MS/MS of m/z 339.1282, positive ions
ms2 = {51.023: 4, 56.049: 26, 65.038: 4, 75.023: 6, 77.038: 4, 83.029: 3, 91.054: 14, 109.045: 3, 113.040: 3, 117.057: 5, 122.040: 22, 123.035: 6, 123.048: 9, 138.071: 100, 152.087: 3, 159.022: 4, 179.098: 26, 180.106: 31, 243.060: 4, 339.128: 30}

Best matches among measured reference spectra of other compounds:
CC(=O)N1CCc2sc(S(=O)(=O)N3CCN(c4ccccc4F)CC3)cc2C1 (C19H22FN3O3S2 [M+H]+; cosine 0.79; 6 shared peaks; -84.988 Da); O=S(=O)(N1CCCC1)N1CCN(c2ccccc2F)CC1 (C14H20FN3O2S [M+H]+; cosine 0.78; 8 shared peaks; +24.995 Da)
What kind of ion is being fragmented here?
[M+H]+
Formulas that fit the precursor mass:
C15H19FN4O2S (-1.0 ppm), C13H22O10 (-1.1 ppm), C12H20F2N4O3S (-4.4 ppm); 34 CHNOPSFCl formulas within 5 ppm
Give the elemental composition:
C15H19FN4O2S
Write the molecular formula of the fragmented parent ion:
C15H20FN4O2S+
Compound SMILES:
Cc1nn(C)cc1S(=O)(=O)N1CCN(c2ccccc2F)CC1
Instrument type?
Orbitrap ID-X, MSn scans merged into one pseudo-MS2
CE:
merged NCE 20/30/40/60
